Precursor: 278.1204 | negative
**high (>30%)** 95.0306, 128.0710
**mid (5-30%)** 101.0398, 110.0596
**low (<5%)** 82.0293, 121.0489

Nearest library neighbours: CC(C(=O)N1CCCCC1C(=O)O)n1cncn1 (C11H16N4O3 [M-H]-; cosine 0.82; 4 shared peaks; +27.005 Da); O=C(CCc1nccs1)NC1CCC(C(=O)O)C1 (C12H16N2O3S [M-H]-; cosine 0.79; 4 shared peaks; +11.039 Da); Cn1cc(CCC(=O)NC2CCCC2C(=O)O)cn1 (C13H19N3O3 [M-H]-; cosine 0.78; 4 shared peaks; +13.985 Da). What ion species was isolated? [M-H]-. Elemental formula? C15H18FNO3. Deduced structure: C(Cc1ccc(F)cc1)C(=O)NC1CCC(C(=O)O)C1. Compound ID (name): 3-[3-(4-fluorophenyl)propanamido]cyclopentane-1-carboxylic acid. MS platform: Bruker timsTOF Pro 2. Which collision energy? 60 eV. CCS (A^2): 166.2.
